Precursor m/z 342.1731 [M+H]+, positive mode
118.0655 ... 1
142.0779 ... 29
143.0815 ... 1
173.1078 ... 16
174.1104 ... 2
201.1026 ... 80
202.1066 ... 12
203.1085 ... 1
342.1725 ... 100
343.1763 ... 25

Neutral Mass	341.1652
Formula	C18H20FN5O
Precursor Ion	C18H21FN5O+
Fragments	201.1026 C12H13N2O+, 173.1078 C11H13N2+, 142.0779 C6H9FN3+
Name	(4R,5S)-1-cyclopropyl-4-[(6-ethyl-5-fluoropyrimidin-4-yl)amino]-5-(pyridin-3-yl)pyrrolidin-2-one
Smiles	CCc1ncnc(NC2CC(=O)N(C3CC3)C2c2cccnc2)c1F
Instrument	Bruker timsTOF Pro 2
Collision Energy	20 eV
Ccs	187.6
